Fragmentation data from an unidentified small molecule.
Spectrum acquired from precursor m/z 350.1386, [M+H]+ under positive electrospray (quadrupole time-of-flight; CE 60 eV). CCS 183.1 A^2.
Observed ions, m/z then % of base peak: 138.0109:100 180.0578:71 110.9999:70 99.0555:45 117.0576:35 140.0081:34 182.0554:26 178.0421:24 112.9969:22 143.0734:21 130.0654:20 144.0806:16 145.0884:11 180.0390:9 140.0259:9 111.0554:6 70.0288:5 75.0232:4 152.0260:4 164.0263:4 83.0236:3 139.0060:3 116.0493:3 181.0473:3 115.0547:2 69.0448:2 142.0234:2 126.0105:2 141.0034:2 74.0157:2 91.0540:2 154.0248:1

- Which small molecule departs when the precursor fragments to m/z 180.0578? C6H10N4O2
- From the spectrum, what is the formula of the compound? C16H20ClN5O2
- What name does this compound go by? 1-[1-(4-chlorophenyl)pyrrolidin-3-yl]-3-[2-(3-methyl-1,2,4-oxadiazol-5-yl)ethyl]urea
- Annotation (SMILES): Cc1noc(CCNC(=O)NC2CCN(c3ccc(Cl)cc3)C2)n1
